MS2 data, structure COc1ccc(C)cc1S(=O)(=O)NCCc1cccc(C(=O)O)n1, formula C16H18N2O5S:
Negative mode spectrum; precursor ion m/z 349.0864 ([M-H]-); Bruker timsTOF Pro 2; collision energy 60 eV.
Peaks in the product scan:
[63.964, 3] = O2S-; [79.982, 7] = H2NO2S-; [92.051, 100] = C6H6N-; [105.035, 24] = C7H5O-; [107.050, 5] = C7H7O-; [121.031, 4] = C7H5O2-; [121.054, 3] = C7H7NO-; [168.014, 4] = C7H6NO2S-; [168.996, 4] = C7H5O3S-; [169.000, 3]; [185.014, 2] = C7H7NO3S-
Ion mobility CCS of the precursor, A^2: 179.6
